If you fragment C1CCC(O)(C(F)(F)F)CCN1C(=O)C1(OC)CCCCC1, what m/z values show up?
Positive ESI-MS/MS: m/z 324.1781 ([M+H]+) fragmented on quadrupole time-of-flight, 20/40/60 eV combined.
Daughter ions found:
292.153 | 1.00 [C14H21F3NO2+]
81.071 | 0.25 [C6H9+]
109.065 | 0.19 [C7H9O+]
210.074 | 0.19 [C8H11F3NO2+]
113.097 | 0.18 [C7H13O+]
184.095 | 0.10 [C7H13F3NO+]
79.055 | 0.09
324.179 | 0.08 [C15H25F3NO3+]
166.084 | 0.06 [C7H11F3N+]
182.079 | 0.06 [C7H11F3NO+]
109.045 | 0.06
129.051 | 0.05 [C7H7F2+]
CCS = 167.9
